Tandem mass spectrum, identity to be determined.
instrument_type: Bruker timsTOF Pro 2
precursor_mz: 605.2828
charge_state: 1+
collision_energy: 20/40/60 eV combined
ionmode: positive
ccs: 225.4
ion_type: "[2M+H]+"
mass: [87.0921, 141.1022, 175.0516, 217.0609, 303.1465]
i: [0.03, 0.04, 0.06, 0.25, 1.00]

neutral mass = 302.1379
precursor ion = C30H37N8O6+
fragments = 303.1465 C15H19N4O3+; 217.0609 C11H9N2O3+; 175.0516 C9H7N2O2+; 141.1022 C7H13N2O+; 87.0921 C4H11N2+
formula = C15H18N4O3
rdbe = 9
groups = amide; primary amine; benzene ring; pyrrolidine; pyrimidine
smiles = NC1CCN(C(=O)CCn2c(=O)[nH]c(=O)c3ccccc32)C1
name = 1-[3-(3-aminopyrrolidin-1-yl)-3-oxopropyl]-1,2,3,4-tetrahydroquinazoline-2,4-dione
